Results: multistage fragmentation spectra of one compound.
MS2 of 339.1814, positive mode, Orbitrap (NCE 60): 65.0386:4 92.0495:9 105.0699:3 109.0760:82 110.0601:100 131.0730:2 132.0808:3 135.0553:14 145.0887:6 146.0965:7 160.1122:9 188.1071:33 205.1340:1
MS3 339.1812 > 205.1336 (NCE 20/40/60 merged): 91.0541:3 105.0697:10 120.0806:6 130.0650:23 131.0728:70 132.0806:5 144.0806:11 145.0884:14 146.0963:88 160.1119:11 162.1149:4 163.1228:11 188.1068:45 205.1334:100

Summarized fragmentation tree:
C19H23N4O2+ -(C7H6N2O)-> C12H17N2O+
{"adduct": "[M+H]+", "formula": "C19H22N4O2", "smiles": "Cc1ccc(N2CC(NC(=O)NCc3ccccn3)CC2=O)cc1C"}
